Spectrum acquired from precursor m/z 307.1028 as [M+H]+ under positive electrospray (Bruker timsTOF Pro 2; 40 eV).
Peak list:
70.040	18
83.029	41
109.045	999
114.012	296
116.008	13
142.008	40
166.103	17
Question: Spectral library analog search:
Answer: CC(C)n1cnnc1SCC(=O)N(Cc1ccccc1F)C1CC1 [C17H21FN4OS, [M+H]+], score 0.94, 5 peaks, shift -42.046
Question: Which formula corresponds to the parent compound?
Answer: C14H15FN4OS
Question: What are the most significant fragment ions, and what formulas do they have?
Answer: 142.008 C4H4N3OS+; 114.012 C3H4N3S+; 109.045 C7H6F+
Question: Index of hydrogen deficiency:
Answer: 9
Question: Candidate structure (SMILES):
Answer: O=C(CSc1nnc[nH]1)N(Cc1ccccc1F)C1CC1
Question: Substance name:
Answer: N-cyclopropyl-N-[(2-fluorophenyl)methyl]-2-(4H-1,2,4-triazol-3-ylsulfanyl)acetamide
